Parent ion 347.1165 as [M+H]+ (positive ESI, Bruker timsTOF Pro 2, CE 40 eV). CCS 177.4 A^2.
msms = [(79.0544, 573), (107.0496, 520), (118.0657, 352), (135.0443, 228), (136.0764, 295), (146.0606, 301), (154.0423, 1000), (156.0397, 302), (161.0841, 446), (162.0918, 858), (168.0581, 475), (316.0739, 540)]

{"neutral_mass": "346.1084", "formula": "C18H19ClN2O3", "smiles": "CCN(C(=O)COc1cccc(C(=O)NC)c1)c1ccccc1Cl"}
